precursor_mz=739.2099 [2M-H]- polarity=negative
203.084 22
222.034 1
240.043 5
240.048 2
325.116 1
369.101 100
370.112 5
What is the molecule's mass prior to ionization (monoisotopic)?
370.1084
Q: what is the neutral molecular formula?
C20H19ClN2O3
Translate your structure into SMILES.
O=C(CCc1ccccc1Cl)NC(Cc1c[nH]c2ccccc12)C(=O)O
Best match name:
2-[3-(2-chlorophenyl)propanamido]-3-(1H-indol-3-yl)propanoic acid
MS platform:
Bruker timsTOF Pro 2
Collision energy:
40 eV
Collision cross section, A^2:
257.4
